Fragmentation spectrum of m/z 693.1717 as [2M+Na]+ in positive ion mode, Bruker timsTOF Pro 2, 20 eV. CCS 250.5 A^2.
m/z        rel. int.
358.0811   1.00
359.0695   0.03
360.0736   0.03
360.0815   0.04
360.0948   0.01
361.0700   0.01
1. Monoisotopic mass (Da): 335.0904
2. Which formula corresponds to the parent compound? C16H15F2N3OS
